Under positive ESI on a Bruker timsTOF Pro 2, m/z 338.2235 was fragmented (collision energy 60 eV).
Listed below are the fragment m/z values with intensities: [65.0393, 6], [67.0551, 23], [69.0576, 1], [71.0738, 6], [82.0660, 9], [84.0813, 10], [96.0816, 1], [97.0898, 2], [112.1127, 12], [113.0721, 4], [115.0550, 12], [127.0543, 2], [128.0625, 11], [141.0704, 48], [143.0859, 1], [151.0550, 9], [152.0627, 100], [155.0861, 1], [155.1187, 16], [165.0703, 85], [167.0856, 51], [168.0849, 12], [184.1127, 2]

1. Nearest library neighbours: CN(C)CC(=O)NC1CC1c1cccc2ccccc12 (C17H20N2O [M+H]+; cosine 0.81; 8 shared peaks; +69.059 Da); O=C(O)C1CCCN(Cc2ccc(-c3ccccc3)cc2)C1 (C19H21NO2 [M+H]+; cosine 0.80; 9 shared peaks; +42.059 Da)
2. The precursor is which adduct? [M+H]+
3. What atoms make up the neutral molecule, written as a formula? C21H27N3O
4. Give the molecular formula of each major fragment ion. 167.0856 C13H11+; 165.0703 C13H9+; 152.0627 C12H8+
5. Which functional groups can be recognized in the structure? tertiary amine, urea, benzene ring
6. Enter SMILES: c1cc(C2CC2NC(=O)NCC2CC(N(C)C)C2)cc2ccccc12
